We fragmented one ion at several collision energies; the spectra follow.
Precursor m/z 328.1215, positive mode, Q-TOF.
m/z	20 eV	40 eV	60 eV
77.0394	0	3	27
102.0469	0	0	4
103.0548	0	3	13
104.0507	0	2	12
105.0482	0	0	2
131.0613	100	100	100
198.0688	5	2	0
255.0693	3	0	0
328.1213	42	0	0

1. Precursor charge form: [M+H]+
2. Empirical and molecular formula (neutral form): C18H18ClN3O
3. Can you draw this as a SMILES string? Clc1ccc(C2CN(Cc3ccc4cn[nH]c4c3)CCO2)cc1
